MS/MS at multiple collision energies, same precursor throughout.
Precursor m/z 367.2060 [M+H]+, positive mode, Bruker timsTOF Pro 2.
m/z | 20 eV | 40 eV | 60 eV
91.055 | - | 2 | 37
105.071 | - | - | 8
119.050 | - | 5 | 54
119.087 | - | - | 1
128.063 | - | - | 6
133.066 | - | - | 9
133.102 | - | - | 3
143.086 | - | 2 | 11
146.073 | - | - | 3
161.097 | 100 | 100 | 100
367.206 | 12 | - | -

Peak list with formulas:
161.097 C11H13O+; 143.086 C11H11+; 119.050 C8H7O+; 91.055 C7H7+
Determine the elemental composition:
C19H30N2O3S
SMILES:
c1c(CNC2CCN(CCS(C)(=O)=O)CC2)ccc2c1CC(C)(C)O2
